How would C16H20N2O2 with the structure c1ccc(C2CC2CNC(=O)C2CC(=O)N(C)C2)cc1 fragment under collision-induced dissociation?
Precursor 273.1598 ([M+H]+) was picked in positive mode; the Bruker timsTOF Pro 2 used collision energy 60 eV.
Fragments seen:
65.039 0.033, 70.065 0.030, 91.055 1.000, 98.060 0.075, 103.055 0.038, 115.055 0.178, 116.062 0.238, 128.062 0.095, 129.071 0.053, 131.087 0.051
CCS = 156.8
